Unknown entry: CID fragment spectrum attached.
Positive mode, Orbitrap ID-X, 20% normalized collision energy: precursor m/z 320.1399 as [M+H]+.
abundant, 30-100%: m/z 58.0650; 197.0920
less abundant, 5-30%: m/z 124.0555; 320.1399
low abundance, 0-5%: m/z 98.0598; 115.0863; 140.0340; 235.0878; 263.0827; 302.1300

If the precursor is [M+H]+, then M = 320.1399 - 1.0073 = 319.1326 Da.
Mass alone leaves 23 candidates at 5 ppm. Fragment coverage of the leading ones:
C16H18FN3O3 -1.9 ppm, 100%
C8H20ClF2N7O2 -2.8 ppm, 93%
C9H18FN9OS -4.0 ppm, 99%
Candidate C16H18FN3O3 preferred (-1.9 ppm, RDBE 9); candidates such as C9H18FN9OS achieve the same coverage only with more heteroatom kinds.
What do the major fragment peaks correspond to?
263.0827 C13H12FN2O3+, loss of C3H7N
197.0920 C9H13N2O3+, loss of C7H6FN
124.0555 C7H7FN+, loss of C9H12N2O3
115.0863 C5H11N2O+, loss of C11H8FNO2
58.0650 C3H8N+, loss of C13H11FN2O3
Pretty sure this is N-[2-(azetidin-1-yl)-2-oxoethyl]-1-(4-fluorophenyl)-5-oxopyrrolidine-3-carboxamide, C16H18FN3O3, SMILES O=C(NCC(=O)N1CCC1)C1CC(=O)N(c2ccc(F)cc2)C1.
